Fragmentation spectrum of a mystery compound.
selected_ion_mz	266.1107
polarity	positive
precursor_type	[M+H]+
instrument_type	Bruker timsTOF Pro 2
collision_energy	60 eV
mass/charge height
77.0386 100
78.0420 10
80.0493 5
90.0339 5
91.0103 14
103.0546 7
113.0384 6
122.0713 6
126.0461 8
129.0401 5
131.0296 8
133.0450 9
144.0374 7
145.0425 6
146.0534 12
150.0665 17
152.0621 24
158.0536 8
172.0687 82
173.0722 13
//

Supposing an [M+H]+ ion, M works out to 266.1107 - 1.0073 = 265.1034 Da.
How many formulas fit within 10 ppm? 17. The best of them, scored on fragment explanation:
C13H13F2N3O +2.8 ppm, 95%
C11H18F2NO2P -3.4 ppm, 87%
C9H20N3O2PS +7.7 ppm, 85%
C6H10F3N9 +8.7 ppm, 92%
C13H13F2N3O is favoured by the fragmentation data (+2.8 ppm; RDBE 8).
Given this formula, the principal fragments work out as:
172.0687 C7H8F2N3+, loss of C6H6O
158.0536 C6H6F2N3+, loss of C7H8O
152.0621 C7H7FN3+, loss of C6H7FO
150.0665 C7H8N3O+, loss of C6H6F2
146.0534 C5H6F2N3+, loss of C8H8O
144.0374 C5H4F2N3+, loss of C8H10O
126.0461 C5H5FN3+, loss of C8H9FO
122.0713 C6H8N3+, loss of C7H6F2O
77.0386 C6H5+, loss of C7H9F2N3O; phenyl
Which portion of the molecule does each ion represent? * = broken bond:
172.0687 *C(F)(F)c1nnc2n1CCCC2
122.0713 *c1nnc2n1CCCC2
77.0386 *c1ccccc1
Correct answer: FC(F)(Oc1ccccc1)c1nnc2n1CCCC2 with formula C13H13F2N3O
